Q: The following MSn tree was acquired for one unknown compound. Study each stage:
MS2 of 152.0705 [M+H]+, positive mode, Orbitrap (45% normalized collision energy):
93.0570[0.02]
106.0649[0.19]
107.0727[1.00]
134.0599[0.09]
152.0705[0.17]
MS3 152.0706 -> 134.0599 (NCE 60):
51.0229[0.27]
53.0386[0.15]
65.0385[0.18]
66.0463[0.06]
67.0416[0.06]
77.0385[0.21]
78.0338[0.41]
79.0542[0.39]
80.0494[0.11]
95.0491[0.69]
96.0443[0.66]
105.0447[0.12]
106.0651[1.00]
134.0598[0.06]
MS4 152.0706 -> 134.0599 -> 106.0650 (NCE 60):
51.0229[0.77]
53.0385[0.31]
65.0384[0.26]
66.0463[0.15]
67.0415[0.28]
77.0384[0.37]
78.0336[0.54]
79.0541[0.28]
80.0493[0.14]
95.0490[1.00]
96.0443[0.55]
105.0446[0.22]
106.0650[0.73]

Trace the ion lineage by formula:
C8H10NO2+ -(H2O)-> C8H8NO+ -(CO)-> C7H8N+
Q: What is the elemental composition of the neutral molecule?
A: C8H9NO2
Q: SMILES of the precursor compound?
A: Cc1ncccc1CC(=O)O
